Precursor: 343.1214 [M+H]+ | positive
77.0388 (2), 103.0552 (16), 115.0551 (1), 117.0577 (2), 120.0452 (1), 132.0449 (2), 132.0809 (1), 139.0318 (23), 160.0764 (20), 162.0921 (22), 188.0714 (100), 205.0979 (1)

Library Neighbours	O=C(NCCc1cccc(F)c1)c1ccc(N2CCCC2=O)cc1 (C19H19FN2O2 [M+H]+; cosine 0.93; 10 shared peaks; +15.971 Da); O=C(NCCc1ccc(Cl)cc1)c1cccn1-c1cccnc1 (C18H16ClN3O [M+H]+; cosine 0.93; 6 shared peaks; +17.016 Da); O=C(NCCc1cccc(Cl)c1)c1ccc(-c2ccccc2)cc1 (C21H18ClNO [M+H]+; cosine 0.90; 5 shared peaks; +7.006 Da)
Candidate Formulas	C19H19ClN2O2 (+1.8 ppm), C25H14N2 (-4.6 ppm), C17H23FO2S2 (+5.2 ppm), C16H23ClN2O2S (-8.0 ppm); 75 CHNOPSFCl formulas within 10 ppm
Formula	C19H19ClN2O2
Groups	amide; lactam; benzene ring; aryl chloride
Smiles	O=C(NCCc1cccc(Cl)c1)c1ccc(N2CCCC2=O)cc1
Instrument	Bruker timsTOF Pro 2
Collision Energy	40 eV
Ccs	185.4
